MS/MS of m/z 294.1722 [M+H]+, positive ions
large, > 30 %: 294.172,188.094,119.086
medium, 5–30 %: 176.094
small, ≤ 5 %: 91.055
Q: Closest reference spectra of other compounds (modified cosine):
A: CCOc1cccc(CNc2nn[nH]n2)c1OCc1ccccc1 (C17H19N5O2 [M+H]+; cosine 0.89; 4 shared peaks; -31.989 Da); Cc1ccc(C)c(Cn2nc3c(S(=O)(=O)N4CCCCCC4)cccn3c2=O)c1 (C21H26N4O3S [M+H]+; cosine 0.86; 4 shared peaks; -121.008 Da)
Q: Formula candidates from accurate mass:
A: C17H19N5 (+3.0 ppm), C13H27NO4S (-3.9 ppm), C11H21F2N5O2 (-4.8 ppm), C13H25ClFN3O (-7.1 ppm); 15 CHNOPSFCl formulas within 10 ppm
Q: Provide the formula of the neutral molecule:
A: C17H19N5
Q: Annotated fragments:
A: 188.094 C9H10N5+; 176.094 C8H10N5+; 119.086 C9H11+
Q: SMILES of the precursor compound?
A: Cc1ccc(CNc2ncnc3c2ncn3C2CC2)c(C)c1
Q: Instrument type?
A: Bruker timsTOF Pro 2
Q: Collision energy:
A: 20 eV
Q: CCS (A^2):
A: 169.8
